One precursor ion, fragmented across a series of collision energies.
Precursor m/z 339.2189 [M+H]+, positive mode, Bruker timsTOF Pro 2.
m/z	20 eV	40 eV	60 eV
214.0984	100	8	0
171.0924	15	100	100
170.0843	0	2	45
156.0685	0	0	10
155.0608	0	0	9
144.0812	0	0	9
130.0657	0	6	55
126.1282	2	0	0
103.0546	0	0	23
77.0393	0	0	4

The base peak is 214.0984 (C12H12N3O+) when the collision energy is low and 171.0924 (C11H11N2+) when it is high.
Dominant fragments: 214.0984 C12H12N3O+; 171.0924 C11H11N2+; 170.0843 C11H10N2+; 156.0685 C10H8N2+. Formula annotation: C20H26N4O. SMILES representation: CC(C1CC1)N(C(=O)NC(c1ccccc1)c1nccn1C)C1CC1. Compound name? 3-cyclopropyl-3-(1-cyclopropylethyl)-1-[(1-methyl-1H-imidazol-2-yl)(phenyl)methyl]urea.
